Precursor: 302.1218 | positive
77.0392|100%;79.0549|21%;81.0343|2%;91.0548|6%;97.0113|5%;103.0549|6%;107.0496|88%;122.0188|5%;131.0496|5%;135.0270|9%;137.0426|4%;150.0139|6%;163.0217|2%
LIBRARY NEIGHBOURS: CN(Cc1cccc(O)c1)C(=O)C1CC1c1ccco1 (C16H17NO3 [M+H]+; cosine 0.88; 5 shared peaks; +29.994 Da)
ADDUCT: [M+H]+
FORMULA: C17H19NO2S
FRAGMENTS: 150.0139 C8H6OS+; 135.0270 C8H7S+; 131.0496 C9H7O+; 107.0496 C7H7O+; 103.0549 C8H7+; 91.0548 C7H7+; 79.0549 C6H7+; 77.0392 C6H5+
DIAGNOSTIC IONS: 91.0548 = benzyl/tropylium, 77.0392 = phenyl
SMILES: Cc1ccc(C2CC2C(=O)N(C)Cc2cccc(O)c2)s1
INSTRUMENT: Bruker timsTOF Pro 2
COLLISION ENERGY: 60 eV
